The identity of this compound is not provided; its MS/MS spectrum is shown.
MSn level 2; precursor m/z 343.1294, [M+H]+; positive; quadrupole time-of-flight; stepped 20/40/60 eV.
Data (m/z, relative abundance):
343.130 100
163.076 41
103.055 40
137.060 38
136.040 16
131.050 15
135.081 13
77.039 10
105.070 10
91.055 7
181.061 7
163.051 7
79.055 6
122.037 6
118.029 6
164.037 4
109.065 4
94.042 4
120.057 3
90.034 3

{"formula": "C18H18N2O5", "smiles": "COc1cccc2c1OCC(NC(=O)c1ccc(C(=O)O)c(C)n1)C2", "name": "6-[(8-methoxy-3,4-dihydro-2H-1-benzopyran-3-yl)carbamoyl]-2-methylpyridine-3-carboxylic acid"}
